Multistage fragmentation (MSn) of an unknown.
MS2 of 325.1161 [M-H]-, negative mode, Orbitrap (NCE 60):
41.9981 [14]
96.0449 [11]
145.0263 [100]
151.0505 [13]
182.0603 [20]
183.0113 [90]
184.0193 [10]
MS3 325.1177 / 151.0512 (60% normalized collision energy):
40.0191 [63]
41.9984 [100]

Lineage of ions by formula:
C16H16F3N2O2-, minus C9H9F3 gives C7H7N2O2-
- Candidate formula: C16H17F3N2O2
- Connectivity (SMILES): O=C(NC1CC1)C1CCCN1C(=O)c1cccc(C(F)(F)F)c1
